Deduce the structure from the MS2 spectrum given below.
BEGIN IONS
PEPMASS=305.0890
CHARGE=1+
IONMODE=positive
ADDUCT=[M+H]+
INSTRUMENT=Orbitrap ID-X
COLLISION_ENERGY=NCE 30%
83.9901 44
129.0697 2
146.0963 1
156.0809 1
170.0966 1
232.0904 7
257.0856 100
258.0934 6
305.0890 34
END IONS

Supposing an [M+H]+ ion, M works out to 305.0890 - 1.0073 = 304.0817 Da.
Of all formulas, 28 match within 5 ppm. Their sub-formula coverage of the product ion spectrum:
C8H15F3N4O3S +0.1 ppm, 100%
C14H16N4S2 +0.3 ppm, 100%
C9H19F2N2O3PS -1.6 ppm, 98%
C13H18ClFN2OS +1.6 ppm, 98%
C12H18FN2O2PS +2.2 ppm, 96%
Fragment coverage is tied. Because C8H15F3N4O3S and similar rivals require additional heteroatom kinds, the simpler C14H16N4S2 is chosen (+0.3 ppm; RDBE 9).
Explained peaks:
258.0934 C13H14N4S+, loss of CH3S
257.0856 C13H13N4S+, loss of methanethiol (CH4S)
Fragment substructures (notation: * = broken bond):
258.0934 *Cc1nnc2sc(CCCc3ccccc3)nn12
257.0856 *Cc1nnc2sc(CCCc3ccccc3)nn12
We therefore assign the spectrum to CSCc1nnc2sc(CCCc3ccccc3)nn12, a compound of formula C14H16N4S2.
